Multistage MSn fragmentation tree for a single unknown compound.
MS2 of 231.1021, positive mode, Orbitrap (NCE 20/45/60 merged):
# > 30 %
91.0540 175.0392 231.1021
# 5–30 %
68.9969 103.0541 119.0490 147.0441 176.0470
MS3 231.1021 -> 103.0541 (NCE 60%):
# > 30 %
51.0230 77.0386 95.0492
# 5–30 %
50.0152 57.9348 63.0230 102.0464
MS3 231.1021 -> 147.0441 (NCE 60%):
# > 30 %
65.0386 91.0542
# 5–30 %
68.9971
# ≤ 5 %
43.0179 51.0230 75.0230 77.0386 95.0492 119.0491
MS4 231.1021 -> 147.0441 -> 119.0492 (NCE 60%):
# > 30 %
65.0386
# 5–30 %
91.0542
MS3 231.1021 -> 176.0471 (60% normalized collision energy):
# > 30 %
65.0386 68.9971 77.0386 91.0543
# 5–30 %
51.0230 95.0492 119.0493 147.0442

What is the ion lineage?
C14H15O3+ -(C6H8O3)-> C8H7+
C14H15O3+ -(C5H8O)-> C9H7O2+ -(CO)-> C8H7O+
C14H15O3+ -(C4H7)-> C10H8O3+
adduct: [M+H]+
formula: C14H14O3
np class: Shikimates and Phenylpropanoids; Coumarins
smiles: CC(C)=CCc1cc2ccc(=O)oc2cc1O
name: Demethylsuberosin
